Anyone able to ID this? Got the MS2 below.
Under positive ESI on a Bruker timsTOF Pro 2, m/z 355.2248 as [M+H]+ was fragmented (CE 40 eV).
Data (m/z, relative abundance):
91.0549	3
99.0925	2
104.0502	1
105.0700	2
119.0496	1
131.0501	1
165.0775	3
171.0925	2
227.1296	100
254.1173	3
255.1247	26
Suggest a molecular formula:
C19H26N6O
Any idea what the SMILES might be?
C1(c2nnc(NC(=O)c3ccc(CN4CCN(C)CC4)cc3)n2C)CC1
